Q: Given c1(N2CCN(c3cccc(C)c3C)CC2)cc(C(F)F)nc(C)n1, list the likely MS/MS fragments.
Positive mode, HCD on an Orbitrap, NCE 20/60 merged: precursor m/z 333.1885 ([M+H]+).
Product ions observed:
125.0506 : 7
131.0726 : 4
132.0805 : 3
133.0882 : 5
134.0961 : 3
139.0663 : 3
145.0569 : 15
148.1118 : 3
159.0726 : 5
184.0880 : 3
186.0836 : 18
333.1883 : 100
